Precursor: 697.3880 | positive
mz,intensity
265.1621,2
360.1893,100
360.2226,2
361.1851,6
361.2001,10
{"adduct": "[2M+Na]+", "formula": "C17H27N3O4", "instrument": "Bruker timsTOF Pro 2", "collision_energy": "20 eV", "ccs": "264.7"}
